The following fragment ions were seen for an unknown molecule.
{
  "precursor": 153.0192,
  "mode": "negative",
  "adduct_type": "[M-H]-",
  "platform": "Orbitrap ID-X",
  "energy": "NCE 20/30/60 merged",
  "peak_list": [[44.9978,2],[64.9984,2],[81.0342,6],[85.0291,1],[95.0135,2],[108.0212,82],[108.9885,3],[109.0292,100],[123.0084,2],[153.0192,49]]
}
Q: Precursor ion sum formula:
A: C7H5O4-
Q: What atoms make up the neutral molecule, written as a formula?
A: C7H6O4
Q: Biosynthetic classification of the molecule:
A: Shikimates and Phenylpropanoids > Phenolic acids (C6-C1) > Simple phenolic acids
Q: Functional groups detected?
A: carboxylic acid; phenol; benzene ring
Q: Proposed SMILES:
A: c1(C(=O)O)cc(O)ccc1O
Q: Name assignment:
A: 2,5-DIHYDROXYBENZOIC ACID
